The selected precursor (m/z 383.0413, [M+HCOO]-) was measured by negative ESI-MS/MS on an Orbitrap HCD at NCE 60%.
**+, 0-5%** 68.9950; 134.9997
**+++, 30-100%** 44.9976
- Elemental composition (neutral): C16H10ClF3N2O
- Tentative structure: O=C(c1nc(Cc2ccc(Cl)cc2)n2ccccc12)C(F)(F)F
